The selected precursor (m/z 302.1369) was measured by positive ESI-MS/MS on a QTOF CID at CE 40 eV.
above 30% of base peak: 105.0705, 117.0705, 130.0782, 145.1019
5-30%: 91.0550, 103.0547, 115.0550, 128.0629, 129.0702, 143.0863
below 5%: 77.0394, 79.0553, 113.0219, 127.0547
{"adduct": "[M+H]+", "formula": "C15H18F3NO2", "fragments": "130.0782 C10H10+, 129.0702 C10H9+, 127.0547 C10H7+, 103.0547 C8H7+, 77.0394 C3H6FO+", "groups": "amide; benzene ring; trifluoromethyl", "smiles": "N(C(=O)COCC(F)(F)F)C1CC(c2ccccc2C)C1"}
